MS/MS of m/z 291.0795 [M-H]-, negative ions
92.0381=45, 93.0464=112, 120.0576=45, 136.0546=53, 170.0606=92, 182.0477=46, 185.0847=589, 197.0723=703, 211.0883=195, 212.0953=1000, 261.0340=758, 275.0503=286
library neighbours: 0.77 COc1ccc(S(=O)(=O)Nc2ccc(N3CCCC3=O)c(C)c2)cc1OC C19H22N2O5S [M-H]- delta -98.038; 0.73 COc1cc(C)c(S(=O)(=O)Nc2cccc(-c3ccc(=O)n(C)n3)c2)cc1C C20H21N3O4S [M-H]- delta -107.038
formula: C14H16N2O3S
fragments: 275.0503 C13H11N2O3S-, 261.0340 C12H9N2O3S-, 93.0464 C5H5N2-
smiles: CCc1cc(S(=O)(=O)Nc2ccncc2)ccc1OC
instrument: Bruker timsTOF Pro 2
collision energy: 40 eV
ccs: 169.3
